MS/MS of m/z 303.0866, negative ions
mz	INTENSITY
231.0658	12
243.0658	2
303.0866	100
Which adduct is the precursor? [M-H]-. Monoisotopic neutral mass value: 304.0947. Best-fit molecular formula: C16H16O6. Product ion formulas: 231.0658 C13H11O4-. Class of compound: Organic oxygen compounds > Organooxygen compounds > Ethers. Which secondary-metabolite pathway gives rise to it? Shikimates and Phenylpropanoids; Isoflavonoids. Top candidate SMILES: OCC1(O)COc2cc(O)ccc2-c2cc(O)c(O)cc2C1. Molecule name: (R)-7-(Hydroxymethyl)-7,8-dihydro-6H-dibenzo[b,d]oxocine-3,7,10,11-tetraol. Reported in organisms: Biancaea sappan, Biancaea decapetala. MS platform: Orbitrap ID-X. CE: 20% (normalized).
